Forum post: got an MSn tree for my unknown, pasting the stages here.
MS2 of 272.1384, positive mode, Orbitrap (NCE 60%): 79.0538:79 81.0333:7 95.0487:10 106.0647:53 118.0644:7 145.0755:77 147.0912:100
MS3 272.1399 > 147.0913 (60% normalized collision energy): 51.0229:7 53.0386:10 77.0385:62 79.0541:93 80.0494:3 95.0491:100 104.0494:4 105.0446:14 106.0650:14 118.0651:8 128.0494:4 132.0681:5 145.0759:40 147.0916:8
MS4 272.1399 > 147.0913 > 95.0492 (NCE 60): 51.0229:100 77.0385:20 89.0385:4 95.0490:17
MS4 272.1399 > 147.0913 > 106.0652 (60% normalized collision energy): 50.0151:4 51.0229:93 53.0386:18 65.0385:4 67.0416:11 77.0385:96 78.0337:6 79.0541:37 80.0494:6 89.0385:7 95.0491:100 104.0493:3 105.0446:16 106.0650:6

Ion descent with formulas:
C15H18N3O2+ -(C6H7NO2)-> C9H11N2+ -(C2H3N)-> C7H8N+
Question: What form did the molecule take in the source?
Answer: [M+H]+
Question: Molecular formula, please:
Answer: C15H17N3O2
Question: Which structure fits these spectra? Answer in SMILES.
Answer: Cc1ncc2c(n1)CCCC2NC(=O)Cc1ccco1
